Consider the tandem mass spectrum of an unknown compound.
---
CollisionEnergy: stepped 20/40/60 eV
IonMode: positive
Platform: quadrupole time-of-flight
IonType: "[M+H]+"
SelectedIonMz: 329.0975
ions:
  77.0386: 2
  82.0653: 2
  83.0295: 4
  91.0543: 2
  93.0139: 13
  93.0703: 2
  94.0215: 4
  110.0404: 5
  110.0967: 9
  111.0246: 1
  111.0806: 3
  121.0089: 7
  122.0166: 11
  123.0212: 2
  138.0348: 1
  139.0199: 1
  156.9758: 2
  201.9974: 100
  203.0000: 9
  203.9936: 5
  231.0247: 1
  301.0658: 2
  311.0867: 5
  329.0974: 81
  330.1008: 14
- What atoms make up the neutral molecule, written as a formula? C14H17FN2O4S
- Structure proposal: NS(=O)(=O)c1ccc(F)c(C(=O)N2CCCC23CCOC3)c1
